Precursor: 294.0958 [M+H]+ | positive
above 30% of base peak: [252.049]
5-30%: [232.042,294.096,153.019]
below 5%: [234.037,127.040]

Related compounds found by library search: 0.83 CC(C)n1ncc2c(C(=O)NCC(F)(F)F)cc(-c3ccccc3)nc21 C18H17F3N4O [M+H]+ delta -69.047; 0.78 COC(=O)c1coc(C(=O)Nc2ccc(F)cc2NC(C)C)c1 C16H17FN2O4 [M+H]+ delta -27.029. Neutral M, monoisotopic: 293.0875. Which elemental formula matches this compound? C12H14F3NO4. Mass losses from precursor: C3H6 (propene) to 252.049. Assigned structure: COC(=O)c1coc(C(=O)N(CC(F)(F)F)C(C)C)c1. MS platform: Bruker timsTOF Pro 2. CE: 20 eV.
